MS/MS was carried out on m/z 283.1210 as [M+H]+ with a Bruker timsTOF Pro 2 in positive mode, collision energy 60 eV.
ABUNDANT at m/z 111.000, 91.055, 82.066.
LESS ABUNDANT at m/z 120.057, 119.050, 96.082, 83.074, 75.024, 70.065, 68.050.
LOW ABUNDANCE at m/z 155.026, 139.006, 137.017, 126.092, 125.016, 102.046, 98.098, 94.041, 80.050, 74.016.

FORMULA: C14H19ClN2O2
SMILES: NCC1CCN(C(=O)C(C)Oc2ccccc2Cl)C1
